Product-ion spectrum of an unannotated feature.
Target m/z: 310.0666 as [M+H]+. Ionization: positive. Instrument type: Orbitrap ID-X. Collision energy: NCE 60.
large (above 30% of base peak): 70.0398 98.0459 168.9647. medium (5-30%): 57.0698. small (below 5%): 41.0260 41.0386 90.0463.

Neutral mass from [M+H]+: 310.0666 - 1.0073 = 309.0593 Da.
Allowing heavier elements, C12H16BrN5 fits at +1.3 ppm (RDBE 7).
Assign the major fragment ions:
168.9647 C7H6Br+, loss of C5H11N5
98.0459 C2H4N5+, loss of C10H13Br
90.0463 C7H6+, loss of C5H11BrN5
57.0698 C4H9+, loss of C8H8BrN5; butyl cation
Fragment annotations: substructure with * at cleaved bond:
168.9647 *Cc1ccc(Br)cc1
90.0463 *Cc1ccc(*)cc1
57.0698 *CCCC
The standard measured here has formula C12H16BrN5 and structure c1cc(CNc2nnn(CCCC)n2)ccc1Br.
